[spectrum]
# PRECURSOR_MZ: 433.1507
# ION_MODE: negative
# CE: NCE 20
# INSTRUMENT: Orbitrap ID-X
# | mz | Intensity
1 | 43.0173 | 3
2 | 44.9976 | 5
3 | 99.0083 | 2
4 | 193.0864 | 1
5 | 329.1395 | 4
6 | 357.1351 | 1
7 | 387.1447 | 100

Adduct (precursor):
[M+HCOO]-
Molecule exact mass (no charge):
388.1522
Give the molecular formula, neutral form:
C21H24O7
Can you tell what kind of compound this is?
Lignans, neolignans and related compounds / Furanoid lignans
Classify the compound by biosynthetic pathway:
Shikimates and Phenylpropanoids > Lignans
SMILES:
COc1cc(CC2(O)C(=O)OCC2Cc2ccc(OC)c(OC)c2)ccc1O
Identify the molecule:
Trachelogenin
Which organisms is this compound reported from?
Ipomoea cairica, Trachelospermum axillare, Trachelospermum asiaticum and 2 more
